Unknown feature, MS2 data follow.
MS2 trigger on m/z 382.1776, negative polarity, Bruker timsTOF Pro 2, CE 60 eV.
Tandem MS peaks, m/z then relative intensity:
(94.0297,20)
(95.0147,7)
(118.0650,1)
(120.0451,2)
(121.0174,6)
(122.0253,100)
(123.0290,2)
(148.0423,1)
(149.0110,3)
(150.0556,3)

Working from [M-H]-: M = 382.1776 + 1.0073 = 383.1849 Da.
Tolerance 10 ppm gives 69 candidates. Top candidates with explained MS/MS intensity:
C21H25N3O4 +1.0 ppm, 100%
C18H26FN3O5 -2.0 ppm, 100%
C19H30NO5P -3.3 ppm, 100%
Result: C21H25N3O4 (+1.0 ppm, RDBE 11). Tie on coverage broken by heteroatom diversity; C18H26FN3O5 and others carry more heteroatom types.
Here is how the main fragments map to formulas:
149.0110 C7H3NO3-, loss of C14H21N2O
122.0253 C6H4NO2-, loss of C15H20N2O2
121.0174 C6H3NO2-, loss of C15H21N2O2
94.0297 C5H4NO-, loss of C16H20N2O3
Solution: 4-[({1-[(2,3-dihydro-1,4-benzodioxin-6-yl)carbamoyl]ethyl}(methyl)amino)methyl]-N-methylbenzamide (C21H25N3O4), SMILES CNC(=O)c1ccc(CN(C)C(C)C(=O)Nc2ccc3c(c2)OCCO3)cc1.
